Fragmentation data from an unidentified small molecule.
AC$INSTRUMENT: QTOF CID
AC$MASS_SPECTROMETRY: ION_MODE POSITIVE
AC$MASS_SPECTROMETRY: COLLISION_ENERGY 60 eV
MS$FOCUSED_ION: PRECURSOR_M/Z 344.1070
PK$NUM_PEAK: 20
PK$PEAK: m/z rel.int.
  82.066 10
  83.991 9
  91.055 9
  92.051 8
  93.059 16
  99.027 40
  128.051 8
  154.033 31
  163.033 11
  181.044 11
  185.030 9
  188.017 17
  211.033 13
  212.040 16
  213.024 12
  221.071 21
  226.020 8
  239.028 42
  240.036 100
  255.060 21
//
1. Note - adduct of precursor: [M+H]+
2. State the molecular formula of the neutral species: C17H17N3O3S
3. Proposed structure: CCc1cc2c(Oc3cccc(C(=O)NCCO)c3)ncnc2s1
